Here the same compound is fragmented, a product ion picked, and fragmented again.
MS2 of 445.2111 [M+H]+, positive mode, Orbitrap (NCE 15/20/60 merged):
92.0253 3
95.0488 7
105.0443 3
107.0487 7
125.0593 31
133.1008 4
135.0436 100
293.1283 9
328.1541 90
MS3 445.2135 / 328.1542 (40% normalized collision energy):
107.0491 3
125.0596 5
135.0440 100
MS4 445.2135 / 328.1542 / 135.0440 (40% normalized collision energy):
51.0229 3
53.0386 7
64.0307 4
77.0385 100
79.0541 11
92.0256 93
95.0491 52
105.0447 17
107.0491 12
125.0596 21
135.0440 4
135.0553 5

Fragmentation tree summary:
C27H29N2O4+, minus C8H7N gives C19H22NO4+, minus C11H15NO2 gives C8H7O2+
1. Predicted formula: C27H28N2O4
2. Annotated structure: CCOc1ccc(C(CNC(=O)c2cccc(OC)c2)c2c[nH]c3ccccc23)cc1OC
